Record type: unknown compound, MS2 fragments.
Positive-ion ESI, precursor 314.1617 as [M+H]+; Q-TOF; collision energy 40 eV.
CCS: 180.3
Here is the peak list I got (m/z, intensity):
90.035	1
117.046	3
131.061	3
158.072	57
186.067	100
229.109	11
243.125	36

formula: C16H19N5O2
smiles: CC1C(=O)N(C)CCN1C(=O)c1ccc(-c2ncn(C)n2)cc1
